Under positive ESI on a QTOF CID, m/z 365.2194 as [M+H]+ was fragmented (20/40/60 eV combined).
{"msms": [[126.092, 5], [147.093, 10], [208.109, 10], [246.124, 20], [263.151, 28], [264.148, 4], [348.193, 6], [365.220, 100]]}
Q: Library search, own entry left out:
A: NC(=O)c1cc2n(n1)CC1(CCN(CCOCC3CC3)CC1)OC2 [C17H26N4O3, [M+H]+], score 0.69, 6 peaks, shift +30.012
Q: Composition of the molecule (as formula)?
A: C18H28N4O4
Q: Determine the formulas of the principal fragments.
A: 263.151 C13H19N4O2+, 246.124 C13H16N3O2+, 147.093 C9H11N2+
Q: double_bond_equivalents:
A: 7
Q: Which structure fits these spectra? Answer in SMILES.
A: NC(=O)c1cc2n(n1)CC1(CCN(CCOCC3CCCO3)CC1)OC2
